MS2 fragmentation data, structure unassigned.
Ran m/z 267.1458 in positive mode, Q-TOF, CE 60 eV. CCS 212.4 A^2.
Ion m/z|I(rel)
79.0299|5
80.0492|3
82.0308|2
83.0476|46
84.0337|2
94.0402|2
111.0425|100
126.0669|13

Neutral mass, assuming [M+H]+: 267.1458 - 1.0073 = 266.1385 Da.
11 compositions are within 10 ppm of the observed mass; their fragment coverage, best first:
C12H18N4O3 +2.4 ppm, 99%
C10H15FN8 -6.9 ppm, 90%
C7H19ClN8O +5.6 ppm, 86%
C12H18F4N2 -7.8 ppm, 67%
Under C12H18N4O3, m/z 126.0669 reads as C5H8N3O+; under C10H15FN8 it has no valid formula.
With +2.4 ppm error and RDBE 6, C12H18N4O3 fits the fragments better than the alternatives.
Which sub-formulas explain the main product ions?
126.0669 C5H8N3O+, loss of C7H11NO2
111.0425 C6H7O2+, loss of C6H12N4O
83.0476 C5H7O+, loss of C7H12N4O2
80.0492 C5H6N+, loss of C7H13N3O3
79.0299 C4H3N2+, loss of C8H16N2O3
Interpreted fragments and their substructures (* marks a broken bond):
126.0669 *Nc1ncncc1OC
83.0476 *C1(C)CCOC1
79.0299 *c1cncnc1*
Verdict: COc1cncnc1NC(=O)NCC1(C)CCOC1 (formula C12H18N4O3).
